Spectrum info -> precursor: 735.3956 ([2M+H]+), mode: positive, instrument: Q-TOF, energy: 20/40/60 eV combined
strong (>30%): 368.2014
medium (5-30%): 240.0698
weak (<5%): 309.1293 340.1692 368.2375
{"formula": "C18H29N3O3S", "fragments": "240.0698 C11H14NO3S+", "smiles": "CCCN(C(=O)c1cc(C)c(C)c(S(=O)(=O)N(C)C)c1)C1CCNC1", "name": "3-(dimethylsulfamoyl)-4,5-dimethyl-N-propyl-N-(pyrrolidin-3-yl)benzamide"}
